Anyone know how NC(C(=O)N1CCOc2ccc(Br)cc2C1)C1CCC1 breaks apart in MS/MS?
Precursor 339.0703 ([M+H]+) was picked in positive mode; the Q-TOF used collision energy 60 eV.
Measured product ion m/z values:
strong (>30%): 67.0545 [C5H7+] 84.0807 [C5H10N+]
medium (5-30%): 65.0384 [C5H5+]
weak (<5%): 69.0572 [C4H7N+] 105.0705 [C8H9+] 133.0662 [C9H9O+] 149.0831 [C9H11NO+]
